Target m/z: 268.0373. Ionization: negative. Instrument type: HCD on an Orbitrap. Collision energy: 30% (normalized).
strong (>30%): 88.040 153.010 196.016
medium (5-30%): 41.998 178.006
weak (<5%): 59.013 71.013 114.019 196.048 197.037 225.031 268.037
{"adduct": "[M-H]-", "formula": "C12H12ClNO4", "smiles": "O=C(O)CCNC(=O)C1Cc2cc(Cl)ccc2O1"}
